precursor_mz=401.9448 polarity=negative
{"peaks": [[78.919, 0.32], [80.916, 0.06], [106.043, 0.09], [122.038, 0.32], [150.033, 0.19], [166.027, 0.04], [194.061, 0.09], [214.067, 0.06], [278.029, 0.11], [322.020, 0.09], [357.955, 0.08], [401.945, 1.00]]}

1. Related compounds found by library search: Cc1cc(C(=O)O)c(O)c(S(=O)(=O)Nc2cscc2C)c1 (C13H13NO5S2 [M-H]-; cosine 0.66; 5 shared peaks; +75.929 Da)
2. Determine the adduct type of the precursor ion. [M-H]-
3. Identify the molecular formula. C14H11BrFNO5S
4. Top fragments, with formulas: 322.020 C14H9FNO5S-, 278.029 C13H9FNO3S-, 150.033 C8H6O3-, 122.038 C7H6O2-, 78.919 Br-
5. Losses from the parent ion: BrH (hydrogen bromide) to 322.020
6. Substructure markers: 78.919 = bromide
7. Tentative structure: Cc1cc(C(=O)O)c(O)c(S(=O)(=O)Nc2ccc(F)cc2Br)c1
8. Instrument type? Bruker timsTOF Pro 2
9. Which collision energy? 20/40/60 eV combined
10. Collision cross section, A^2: 172.6
